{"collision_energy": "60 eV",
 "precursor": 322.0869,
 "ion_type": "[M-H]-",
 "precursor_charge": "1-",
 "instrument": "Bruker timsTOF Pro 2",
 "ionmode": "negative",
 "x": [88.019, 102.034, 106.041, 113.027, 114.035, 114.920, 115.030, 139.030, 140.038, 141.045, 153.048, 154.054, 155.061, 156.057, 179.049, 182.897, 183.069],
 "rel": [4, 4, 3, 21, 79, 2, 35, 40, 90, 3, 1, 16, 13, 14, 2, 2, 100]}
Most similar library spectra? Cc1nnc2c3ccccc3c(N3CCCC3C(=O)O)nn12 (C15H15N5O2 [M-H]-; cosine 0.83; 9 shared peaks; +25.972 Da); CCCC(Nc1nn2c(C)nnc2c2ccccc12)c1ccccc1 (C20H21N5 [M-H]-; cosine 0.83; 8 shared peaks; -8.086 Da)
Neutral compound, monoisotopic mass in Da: 323.0938
Based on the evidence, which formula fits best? C17H14ClN5
Loss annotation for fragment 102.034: C10H9ClN4
Proposed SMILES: Cc1nnc2c3ccccc3c(NCc3ccccc3Cl)nn12
